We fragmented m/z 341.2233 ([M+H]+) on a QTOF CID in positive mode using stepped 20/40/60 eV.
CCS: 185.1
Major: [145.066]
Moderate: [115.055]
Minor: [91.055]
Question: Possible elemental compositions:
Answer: C21H28N2O2 (+2.8 ppm), C17H34ClFO3 (-6.0 ppm), C10H28N8O5 (-6.6 ppm), C26H28 (-9.0 ppm); 30 CHNOPSFCl formulas within 10 ppm
Question: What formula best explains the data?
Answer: C21H28N2O2
Question: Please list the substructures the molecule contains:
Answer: amide, secondary amine, benzene ring, piperidine, furan
Question: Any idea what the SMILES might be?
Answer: CCC1CN(C(=O)C2CC2)CCC1NCc1cc2cc(C)ccc2o1
